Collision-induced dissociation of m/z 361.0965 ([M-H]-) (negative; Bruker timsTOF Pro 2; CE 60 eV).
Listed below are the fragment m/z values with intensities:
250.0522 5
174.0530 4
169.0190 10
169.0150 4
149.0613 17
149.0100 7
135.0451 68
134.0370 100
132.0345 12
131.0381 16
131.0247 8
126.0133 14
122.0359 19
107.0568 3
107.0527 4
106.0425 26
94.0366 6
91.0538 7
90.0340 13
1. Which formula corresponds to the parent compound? C18H19ClN2O4
2. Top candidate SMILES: COc1cc(CCC(=O)Nc2ccc(Cl)c(C(N)=O)c2)cc(OC)c1
